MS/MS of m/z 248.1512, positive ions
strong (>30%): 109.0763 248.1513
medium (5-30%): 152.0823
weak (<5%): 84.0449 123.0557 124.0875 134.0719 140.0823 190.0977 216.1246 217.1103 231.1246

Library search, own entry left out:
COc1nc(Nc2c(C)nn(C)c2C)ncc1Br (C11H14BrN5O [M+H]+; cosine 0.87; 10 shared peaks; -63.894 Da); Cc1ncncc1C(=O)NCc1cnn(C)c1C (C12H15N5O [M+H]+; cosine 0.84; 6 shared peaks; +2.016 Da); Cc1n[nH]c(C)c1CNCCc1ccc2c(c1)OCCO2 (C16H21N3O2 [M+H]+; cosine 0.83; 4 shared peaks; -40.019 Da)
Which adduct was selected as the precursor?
[M+H]+
What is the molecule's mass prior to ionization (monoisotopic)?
247.1433
So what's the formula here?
C12H17N5O
Hydrogen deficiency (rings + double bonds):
7
SMILES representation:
COc1cc(C)nc(Nc2c(C)nn(C)c2C)n1
Instrument:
Bruker timsTOF Pro 2
Energy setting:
20/40/60 eV combined
CCS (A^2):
157.2
